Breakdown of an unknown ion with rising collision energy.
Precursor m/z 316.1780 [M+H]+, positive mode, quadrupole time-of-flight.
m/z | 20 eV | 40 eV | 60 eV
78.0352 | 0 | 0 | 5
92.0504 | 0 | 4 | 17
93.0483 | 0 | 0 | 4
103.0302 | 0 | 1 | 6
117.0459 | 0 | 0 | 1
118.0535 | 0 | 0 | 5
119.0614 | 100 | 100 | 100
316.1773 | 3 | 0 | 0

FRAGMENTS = 119.0614 C7H7N2+; 92.0504 C6H6N+
FORMULA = C16H21N5O2
SMILES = Cc1noc(C2CC(O)C(CNCc3cc(C#N)n(C)c3)C2)n1
